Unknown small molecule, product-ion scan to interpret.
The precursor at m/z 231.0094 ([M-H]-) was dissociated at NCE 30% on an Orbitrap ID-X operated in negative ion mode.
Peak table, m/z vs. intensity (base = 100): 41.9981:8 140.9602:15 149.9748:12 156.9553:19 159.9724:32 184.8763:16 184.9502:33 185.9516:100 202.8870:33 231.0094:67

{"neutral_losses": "C2H7N (dimethylamine or ethylamine) to 185.9516", "formula": "C9H10Cl2N2O", "name": "diuron", "smiles": "CN(C)C(=O)Nc1ccc(Cl)c(Cl)c1"}
